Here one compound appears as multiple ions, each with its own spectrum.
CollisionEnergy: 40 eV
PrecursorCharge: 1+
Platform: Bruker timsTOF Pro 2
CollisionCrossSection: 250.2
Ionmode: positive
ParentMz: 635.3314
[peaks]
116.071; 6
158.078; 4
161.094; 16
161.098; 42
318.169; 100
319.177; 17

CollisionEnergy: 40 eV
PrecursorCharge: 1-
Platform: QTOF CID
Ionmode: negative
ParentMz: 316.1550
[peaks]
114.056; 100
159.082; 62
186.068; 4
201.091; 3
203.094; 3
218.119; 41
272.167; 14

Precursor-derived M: 317.1621 from 635.3314 as [2M+H]+, 317.1623 from 316.1550 as [M-H]-.
- Write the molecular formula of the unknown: C18H23NO4
- Assigned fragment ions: from the [2M+H]+ precursor, 318.169 C18H24NO4+, 161.098 C11H13O+, 116.071 C5H10NO2+
- Substance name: 1-[2-(6-methoxy-1,2,3,4-tetrahydronaphthalen-1-yl)acetyl]pyrrolidine-3-carboxylic acid
- Give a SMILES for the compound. COc1ccc2c(c1)CCCC2CC(=O)N1CCC(C(=O)O)C1
